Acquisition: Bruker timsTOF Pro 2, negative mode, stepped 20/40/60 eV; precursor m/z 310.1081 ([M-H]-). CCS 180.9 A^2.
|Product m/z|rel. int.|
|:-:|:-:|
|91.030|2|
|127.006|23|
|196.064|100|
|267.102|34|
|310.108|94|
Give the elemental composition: C13H18ClN5O2. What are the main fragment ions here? 267.102 C12H16ClN4O-, 196.064 C9H11ClN3-, 127.006 C5H4ClN2-. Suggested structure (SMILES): NC(=O)NC(=O)CCN1CCN(c2cc(Cl)ccn2)CC1. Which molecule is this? {3-[4-(4-chloropyridin-2-yl)piperazin-1-yl]propanoyl}urea.
